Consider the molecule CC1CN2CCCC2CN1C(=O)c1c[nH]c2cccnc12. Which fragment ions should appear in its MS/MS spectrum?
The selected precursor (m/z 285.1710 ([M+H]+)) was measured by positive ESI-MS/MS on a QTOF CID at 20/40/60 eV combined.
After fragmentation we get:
84.0810  0.05 / 90.0340  0.07 / 117.0450  0.27 / 124.1124  0.14 / 139.1230  0.04 / 141.1389  0.54 / 145.0401  1.00 / 285.1717  0.64
